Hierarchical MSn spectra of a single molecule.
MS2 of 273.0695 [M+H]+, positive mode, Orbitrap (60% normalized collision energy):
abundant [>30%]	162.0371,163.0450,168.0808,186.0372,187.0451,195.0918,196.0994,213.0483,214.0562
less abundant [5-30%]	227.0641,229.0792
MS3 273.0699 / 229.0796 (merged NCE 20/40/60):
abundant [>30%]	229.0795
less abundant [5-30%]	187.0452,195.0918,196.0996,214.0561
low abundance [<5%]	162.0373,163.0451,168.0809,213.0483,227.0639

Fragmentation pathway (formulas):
C14H13N2O2S+, minus CO2 gives C13H13N2S+
1. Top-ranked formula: C14H12N2O2S
2. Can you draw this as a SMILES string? Cc1cc(C)c2c(-n3cccc3)c(C(=O)O)sc2n1
